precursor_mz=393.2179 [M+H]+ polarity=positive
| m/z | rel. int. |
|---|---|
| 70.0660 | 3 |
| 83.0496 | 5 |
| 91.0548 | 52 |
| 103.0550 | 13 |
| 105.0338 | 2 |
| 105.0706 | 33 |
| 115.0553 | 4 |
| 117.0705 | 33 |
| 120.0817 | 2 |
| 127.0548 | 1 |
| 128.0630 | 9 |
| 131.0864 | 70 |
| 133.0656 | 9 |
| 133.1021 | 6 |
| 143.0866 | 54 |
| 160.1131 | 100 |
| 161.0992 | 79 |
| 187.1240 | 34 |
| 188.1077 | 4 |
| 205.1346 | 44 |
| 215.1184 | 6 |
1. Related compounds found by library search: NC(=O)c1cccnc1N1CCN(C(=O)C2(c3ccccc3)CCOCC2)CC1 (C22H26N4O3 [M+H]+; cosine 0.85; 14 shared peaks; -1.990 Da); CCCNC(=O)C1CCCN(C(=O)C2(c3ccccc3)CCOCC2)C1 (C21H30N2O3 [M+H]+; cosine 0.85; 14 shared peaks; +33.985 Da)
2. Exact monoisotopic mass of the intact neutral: 392.2100
3. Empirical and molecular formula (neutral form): C24H28N2O3
4. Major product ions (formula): 205.1346 C12H17N2O+, 160.1131 C11H14N+, 143.0866 C11H11+, 131.0864 C10H11+, 91.0548 C7H7+
5. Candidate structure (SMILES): Cc1ccc(N2CCCC(NC(=O)C3(c4ccccc4)CCOCC3)C2=O)cc1
6. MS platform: Bruker timsTOF Pro 2
7. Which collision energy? 40 eV
8. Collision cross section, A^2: 199.2
